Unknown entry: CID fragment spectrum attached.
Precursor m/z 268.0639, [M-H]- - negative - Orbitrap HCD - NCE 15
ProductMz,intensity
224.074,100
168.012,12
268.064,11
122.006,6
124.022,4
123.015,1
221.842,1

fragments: 224.074 C11H14NO2S-; 168.012 C7H6NO2S-; 124.022 C6H6NS-; 122.006 C6H4NS-
formula: C12H15NO4S
rdbe: 6
groups: carboxylic acid, carbamate, thiophene
smiles: O=C(O)c1cc2c(s1)CCN2C(=O)OC(C)(C)C
